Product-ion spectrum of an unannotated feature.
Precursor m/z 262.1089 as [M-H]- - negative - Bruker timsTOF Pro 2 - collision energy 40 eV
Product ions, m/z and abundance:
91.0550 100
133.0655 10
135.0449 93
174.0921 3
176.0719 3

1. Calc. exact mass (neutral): 263.1158
2. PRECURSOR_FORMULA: C14H16NO4-
3. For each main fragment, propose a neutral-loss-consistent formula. 133.0655 C9H9O-; 91.0550 C7H7-
4. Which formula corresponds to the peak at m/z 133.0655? C9H9O-
5. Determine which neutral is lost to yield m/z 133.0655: C5H7NO3
6. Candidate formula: C14H17NO4
7. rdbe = 7
8. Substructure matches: carboxylic acid, amide, benzene ring, morpholine
9. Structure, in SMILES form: Cc1cccc(C(=O)N2CCOC(CC(=O)O)C2)c1
